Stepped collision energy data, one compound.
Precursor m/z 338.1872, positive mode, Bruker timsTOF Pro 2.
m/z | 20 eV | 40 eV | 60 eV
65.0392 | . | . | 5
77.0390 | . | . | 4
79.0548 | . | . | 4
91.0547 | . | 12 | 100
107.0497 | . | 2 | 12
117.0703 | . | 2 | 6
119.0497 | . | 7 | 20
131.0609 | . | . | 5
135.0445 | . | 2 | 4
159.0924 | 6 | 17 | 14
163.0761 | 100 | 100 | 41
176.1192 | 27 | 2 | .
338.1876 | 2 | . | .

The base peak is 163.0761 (C10H11O2+) when the collision energy is low and 91.0547 (C7H7+) when it is high.
- Precursor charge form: [M+H]+
- Major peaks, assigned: 176.1192 C10H14N3+, 163.0761 C10H11O2+, 159.0924 C10H11N2+, 119.0497 C8H7O+, 107.0497 C7H7O+, 91.0547 C7H7+
- What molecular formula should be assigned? C20H23N3O2
- Inferred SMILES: CCn1c(CNC(C)c2ccc3c(c2)OCCO3)nc2ccccc21
